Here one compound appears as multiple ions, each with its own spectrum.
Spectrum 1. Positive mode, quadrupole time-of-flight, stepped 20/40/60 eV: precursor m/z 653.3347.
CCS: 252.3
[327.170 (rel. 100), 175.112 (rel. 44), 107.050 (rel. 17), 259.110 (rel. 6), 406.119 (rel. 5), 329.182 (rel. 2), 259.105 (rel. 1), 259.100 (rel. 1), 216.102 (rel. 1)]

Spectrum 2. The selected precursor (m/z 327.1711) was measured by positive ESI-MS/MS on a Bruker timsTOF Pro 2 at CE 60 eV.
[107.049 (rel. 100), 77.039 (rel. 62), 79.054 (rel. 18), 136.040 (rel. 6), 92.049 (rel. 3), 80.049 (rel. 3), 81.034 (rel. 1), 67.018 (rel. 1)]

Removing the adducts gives 326.1637 from 653.3347 as [2M+H]+, 326.1638 from 327.1711 as [M+H]+.
Give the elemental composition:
C19H22N2O3
Major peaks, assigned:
from the [2M+H]+ precursor, 327.170 C19H23N2O3+; 175.112 C12H15O+; 107.050 C7H7O+
Any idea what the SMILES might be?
C1CCCC1Oc1cccc(CNC(=O)c2c[nH]c(C)cc2=O)c1
